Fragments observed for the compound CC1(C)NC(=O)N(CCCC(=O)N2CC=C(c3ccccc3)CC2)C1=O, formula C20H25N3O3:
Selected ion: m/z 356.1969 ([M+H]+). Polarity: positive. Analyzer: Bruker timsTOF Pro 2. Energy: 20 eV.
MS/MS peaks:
[128.0629,3] [C10H8+]
[143.0864,100] [C11H11+]
[160.1132,8] [C11H14N+]
[169.0979,5] [C8H13N2O2+]
[197.0930,95] [C9H13N2O3+]
[214.1195,6] [C9H16N3O3+]
[226.1192,10] [C10H16N3O3+]
[356.1972,89] [C20H26N3O3+]
Collision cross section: 192.9
